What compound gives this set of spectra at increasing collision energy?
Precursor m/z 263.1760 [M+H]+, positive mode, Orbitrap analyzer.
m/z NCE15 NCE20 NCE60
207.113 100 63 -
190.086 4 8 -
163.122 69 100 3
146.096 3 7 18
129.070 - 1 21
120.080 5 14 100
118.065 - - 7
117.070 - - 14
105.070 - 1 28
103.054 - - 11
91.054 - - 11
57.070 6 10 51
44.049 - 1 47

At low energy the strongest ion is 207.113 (C11H15N2O2+), but at high energy 120.080 (C8H10N+) outgrows it.
Question: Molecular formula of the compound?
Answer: C15H22N2O2
Question: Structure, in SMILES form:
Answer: CC(C)(C)OC(=O)N1CCNC(c2ccccc2)C1
